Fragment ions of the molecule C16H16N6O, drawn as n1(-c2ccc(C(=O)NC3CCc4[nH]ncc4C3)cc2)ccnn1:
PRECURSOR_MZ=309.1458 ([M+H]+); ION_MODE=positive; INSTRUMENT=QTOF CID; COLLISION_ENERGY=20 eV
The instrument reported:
144.0451(100), 121.0768(65), 309.1463(56), 281.1403(38), 172.0514(8), 161.0719(8), 118.0660(7), 94.0662(2)
